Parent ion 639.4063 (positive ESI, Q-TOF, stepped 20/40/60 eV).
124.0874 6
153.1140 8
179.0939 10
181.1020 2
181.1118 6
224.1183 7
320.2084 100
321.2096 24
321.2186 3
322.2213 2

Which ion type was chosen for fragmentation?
[2M+H]+
What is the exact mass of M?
319.2008
Composition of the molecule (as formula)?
C16H25N5O2
Identify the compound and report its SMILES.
CC1CCC(NC(=O)N2CCN(c3cnn(C)c3)C(=O)C2)CC1
